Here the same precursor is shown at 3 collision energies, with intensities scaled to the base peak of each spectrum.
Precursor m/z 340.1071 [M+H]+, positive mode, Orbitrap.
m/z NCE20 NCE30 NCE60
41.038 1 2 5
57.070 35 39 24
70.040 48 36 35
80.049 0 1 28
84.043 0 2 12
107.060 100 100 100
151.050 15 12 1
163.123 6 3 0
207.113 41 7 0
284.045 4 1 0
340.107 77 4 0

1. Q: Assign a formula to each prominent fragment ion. 84.043 C2H4N4+, 70.040 C2H4N3+, 57.070 C4H9+
2. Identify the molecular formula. C13H17N5O4S
3. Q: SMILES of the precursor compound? CCCCOC(=O)Nc1ccc(S(=O)(=O)Nn2cnnc2)cc1
